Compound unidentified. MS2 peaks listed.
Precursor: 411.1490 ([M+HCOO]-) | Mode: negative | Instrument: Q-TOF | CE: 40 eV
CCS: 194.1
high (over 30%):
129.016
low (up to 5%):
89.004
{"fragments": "129.016 C6H3F2O-", "formula": "C17H20F2N4O3", "rdbe": "9", "smiles": "OC(CNc1cc(N2CCOCC2)ncn1)COc1ccc(F)c(F)c1"}
